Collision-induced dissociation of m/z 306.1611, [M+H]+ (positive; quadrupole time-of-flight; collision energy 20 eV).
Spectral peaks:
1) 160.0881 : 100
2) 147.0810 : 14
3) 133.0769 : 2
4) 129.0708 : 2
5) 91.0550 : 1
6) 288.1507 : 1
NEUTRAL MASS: 305.1528
PRECURSOR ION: C19H20N3O+
FORMULA: C19H19N3O
RDBE: 12
SMILES: O=C(CCCc1ccccc1)Nc1ccccc1-n1cccn1
